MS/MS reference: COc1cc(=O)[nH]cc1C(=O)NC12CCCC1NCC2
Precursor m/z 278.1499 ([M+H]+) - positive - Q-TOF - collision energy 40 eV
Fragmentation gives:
152.036 100 C7H6NO3+
141.139 24
138.020 15 C6H4NO3+
125.040 42
122.096 9 C8H12N+
112.053 13
110.098 17 C7H12N+
96.079 7
82.066 29 C5H8N+
Collision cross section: 188.8
